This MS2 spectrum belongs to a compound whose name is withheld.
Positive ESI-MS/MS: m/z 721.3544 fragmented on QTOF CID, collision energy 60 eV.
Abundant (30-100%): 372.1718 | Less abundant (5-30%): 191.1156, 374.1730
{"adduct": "[2M+Na]+", "neutral_mass": "349.1824", "precursor_ion": "C36H54N6NaO4S2+", "fragments": "372.1718 C18H27N3NaO2S+; 191.1156 C9H16N2NaO+", "formula": "C18H27N3O2S", "rdbe": "7", "groups": "amide, urea, thiophene", "smiles": "Cc1ccc(CC(C)NC(=O)N2CCCN(C(=O)C3CC3)CC2)s1"}
